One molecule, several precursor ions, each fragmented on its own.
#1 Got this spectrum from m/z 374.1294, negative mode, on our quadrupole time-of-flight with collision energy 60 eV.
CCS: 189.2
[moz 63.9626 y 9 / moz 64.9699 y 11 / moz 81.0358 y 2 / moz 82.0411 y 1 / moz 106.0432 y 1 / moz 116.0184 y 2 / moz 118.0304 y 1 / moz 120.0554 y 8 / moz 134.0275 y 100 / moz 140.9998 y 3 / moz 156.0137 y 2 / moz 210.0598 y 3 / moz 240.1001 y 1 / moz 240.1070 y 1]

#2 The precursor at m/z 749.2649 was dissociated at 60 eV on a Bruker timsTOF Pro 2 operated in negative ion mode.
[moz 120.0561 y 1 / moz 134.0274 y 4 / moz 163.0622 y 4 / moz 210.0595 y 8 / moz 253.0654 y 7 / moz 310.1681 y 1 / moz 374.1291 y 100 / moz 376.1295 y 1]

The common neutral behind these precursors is 375.1367 from 374.1294 as [M-H]-; 375.1361 from 749.2649 as [2M-H]-.
1. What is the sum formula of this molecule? C17H21N5O3S
2. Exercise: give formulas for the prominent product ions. from the [M-H]- precursor, 210.0598 C10H12NO2S-, 134.0275 C4H8NO2S-, 120.0554 C6H6N3-, 64.9699 HO2S-, 63.9626 O2S-
3. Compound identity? 3-[(cyclopropylmethyl)sulfamoyl]-N-{5H,6H,7H,8H-[1,2,4]triazolo[1,5-a]pyridin-6-yl}benzamide
4. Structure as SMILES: O=C(NC1CCc2ncnn2C1)c1cccc(S(=O)(=O)NCC2CC2)c1
